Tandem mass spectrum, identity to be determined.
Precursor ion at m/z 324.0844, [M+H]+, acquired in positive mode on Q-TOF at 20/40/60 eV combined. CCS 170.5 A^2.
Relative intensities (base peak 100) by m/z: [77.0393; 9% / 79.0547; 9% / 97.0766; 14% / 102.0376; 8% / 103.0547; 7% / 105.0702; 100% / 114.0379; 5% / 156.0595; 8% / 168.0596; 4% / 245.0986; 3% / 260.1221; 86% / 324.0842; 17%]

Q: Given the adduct [M+H]+, what is the neutral mass? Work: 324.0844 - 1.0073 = 323.0771 Da.
Against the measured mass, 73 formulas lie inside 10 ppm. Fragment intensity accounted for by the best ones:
C12H11F2N7S +2.0 ppm, 65%
C14H17N3O2S2 +2.8 ppm, 100%
C13H19ClFNO3S +4.0 ppm, 94%
C12H19FNO4PS +4.6 ppm, 94%
Of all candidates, C14H17N3O2S2 explains the product ions best (+2.8 ppm, RDBE 8).
Sub-formulas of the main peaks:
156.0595 C6H10N3S+, loss of C8H8O2S
105.0702 C8H9+, loss of C6H9N3O2S2
103.0547 C8H7+, loss of C6H11N3O2S2
79.0547 C6H7+, loss of C8H11N3O2S2
77.0393 C6H5+, loss of C8H13N3O2S2; phenyl
Likely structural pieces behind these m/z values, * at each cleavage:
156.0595 *c1nnc(N2CCCC2)s1
105.0702 *Cc1ccc(C)cc1
103.0547 *Cc1ccc(C)cc1
79.0547 *c1ccc(*)cc1
Final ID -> Cc1ccc(CS(=O)(=O)c2nnc(N3CCCC3)s2)cc1 | C14H17N3O2S2
